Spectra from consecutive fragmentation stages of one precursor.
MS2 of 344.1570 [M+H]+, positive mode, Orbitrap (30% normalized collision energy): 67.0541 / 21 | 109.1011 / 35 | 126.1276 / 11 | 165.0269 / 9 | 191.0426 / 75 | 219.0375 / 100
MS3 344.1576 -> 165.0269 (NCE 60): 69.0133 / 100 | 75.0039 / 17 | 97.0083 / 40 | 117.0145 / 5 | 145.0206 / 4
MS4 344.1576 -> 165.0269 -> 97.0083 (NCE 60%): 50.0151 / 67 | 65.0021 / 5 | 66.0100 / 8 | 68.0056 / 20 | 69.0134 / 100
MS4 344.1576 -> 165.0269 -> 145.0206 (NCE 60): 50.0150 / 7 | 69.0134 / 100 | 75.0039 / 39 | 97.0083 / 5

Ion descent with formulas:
C16H21F3N3O2+ -(C11H17NO)-> C5H4F3N2O+ -(FH)-> C5H3F2N2O+
Which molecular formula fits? C16H20F3N3O2
SMILES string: CC(C(=O)NCCC1=CCCCC1)n1nc(C(F)(F)F)ccc1=O
